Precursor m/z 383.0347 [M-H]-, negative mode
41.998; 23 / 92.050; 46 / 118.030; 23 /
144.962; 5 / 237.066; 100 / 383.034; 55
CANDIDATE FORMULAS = C10H20Cl2F2N4OS2 (-1.0 ppm), C20H14Cl2N2O2 (-3.3 ppm), C11H15ClF2N6OS2 (+3.8 ppm), C16H9ClF4N4O (+4.9 ppm); 112 CHNOPSFCl formulas within 5 ppm
FORMULA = C20H14Cl2N2O2
DIAGNOSTIC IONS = 41.998 = cyanate
RDBE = 14
SMILES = O=C(Nc1ccccc1)c1ccc(NC(=O)c2ccc(Cl)cc2Cl)cc1
INSTRUMENT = Orbitrap ID-X, MSn scans merged into one pseudo-MS2
COLLISION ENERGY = merged NCE 20/30/40/60
